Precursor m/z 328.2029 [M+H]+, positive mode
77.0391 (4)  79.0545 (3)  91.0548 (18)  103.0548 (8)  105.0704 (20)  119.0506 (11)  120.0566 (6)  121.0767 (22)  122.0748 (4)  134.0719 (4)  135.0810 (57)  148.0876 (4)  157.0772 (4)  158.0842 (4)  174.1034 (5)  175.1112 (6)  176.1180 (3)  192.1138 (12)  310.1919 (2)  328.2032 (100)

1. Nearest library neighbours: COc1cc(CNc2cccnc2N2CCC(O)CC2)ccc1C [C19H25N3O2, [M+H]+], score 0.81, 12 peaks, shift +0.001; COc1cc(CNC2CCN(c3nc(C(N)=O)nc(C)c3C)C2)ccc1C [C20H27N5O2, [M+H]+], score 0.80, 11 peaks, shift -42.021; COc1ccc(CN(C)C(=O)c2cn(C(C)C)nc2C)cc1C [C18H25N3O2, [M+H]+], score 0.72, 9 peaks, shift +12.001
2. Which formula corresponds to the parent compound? C19H25N3O2
3. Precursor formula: C19H26N3O2+
4. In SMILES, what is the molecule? COCc1ccc(CNc2cccnc2N2CCC(O)CC2)cc1
5. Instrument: Bruker timsTOF Pro 2
6. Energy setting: stepped 20/40/60 eV
7. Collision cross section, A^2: 186.4
